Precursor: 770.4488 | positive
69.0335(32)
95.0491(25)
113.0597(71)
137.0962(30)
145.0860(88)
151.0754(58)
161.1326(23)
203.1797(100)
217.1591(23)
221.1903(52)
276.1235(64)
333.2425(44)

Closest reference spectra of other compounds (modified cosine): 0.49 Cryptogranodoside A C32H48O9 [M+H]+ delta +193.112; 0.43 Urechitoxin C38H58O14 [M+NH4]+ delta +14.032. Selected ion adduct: [M+H]+. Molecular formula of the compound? C43H63NO11. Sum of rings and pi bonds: 13. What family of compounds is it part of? Milbemycins. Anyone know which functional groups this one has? lactone; alcohol; methoxy. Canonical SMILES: COC1CC(OC2C(C)=CCC3CC(CC4(CCC(C)C(C5CCCCC5)O4)O3)OC(=O)C3C=C(C)C(=NO)C4OCC(=CC=CC2C)C34O)OC(C)C1O. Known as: selamectin. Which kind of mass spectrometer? Orbitrap ID-X. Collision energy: NCE 20.
